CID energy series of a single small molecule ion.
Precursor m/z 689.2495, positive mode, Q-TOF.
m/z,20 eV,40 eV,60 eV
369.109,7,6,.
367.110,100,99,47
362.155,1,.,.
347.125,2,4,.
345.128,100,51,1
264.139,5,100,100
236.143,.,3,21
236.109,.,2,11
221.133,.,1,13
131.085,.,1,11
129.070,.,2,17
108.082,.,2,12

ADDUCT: [2M+H]+
FORMULA: C18H20N2O3S
SMILES: NS(=O)(=O)Cc1cccc(NC(=O)C2CCCc3ccccc32)c1
